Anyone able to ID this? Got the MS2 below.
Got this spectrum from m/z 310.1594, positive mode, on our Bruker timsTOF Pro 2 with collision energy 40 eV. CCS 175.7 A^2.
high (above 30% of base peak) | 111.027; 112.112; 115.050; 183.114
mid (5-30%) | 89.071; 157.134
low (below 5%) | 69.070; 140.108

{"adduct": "[M+H]+", "formula": "C15H23N3O2S", "groups": "amide; imide; tertiary amine; urea; thiophene", "smiles": "CN(CC(=O)NC(=O)NCCc1cccs1)C1CCCC1", "name": "1-{2-[cyclopentyl(methyl)amino]acetyl}-3-[2-(thiophen-2-yl)ethyl]urea"}
